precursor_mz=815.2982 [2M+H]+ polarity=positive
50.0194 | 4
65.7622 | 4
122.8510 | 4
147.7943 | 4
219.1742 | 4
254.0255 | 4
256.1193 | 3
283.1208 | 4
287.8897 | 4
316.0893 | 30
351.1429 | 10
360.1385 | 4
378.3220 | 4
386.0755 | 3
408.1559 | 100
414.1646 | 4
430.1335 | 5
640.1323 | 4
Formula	C20H20F3N3O3
Precursor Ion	C40H41F6N6O6+
Smiles	CN(Cc1ccccc1)C(=O)N1CCN(C(=O)c2cc(F)c(F)c(O)c2F)CC1
Name	N-benzyl-N-methyl-4-(2,4,5-trifluoro-3-hydroxybenzoyl)piperazine-1-carboxamide
Instrument	Bruker timsTOF Pro 2
Collision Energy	20/40/60 eV combined
Ccs	257.8
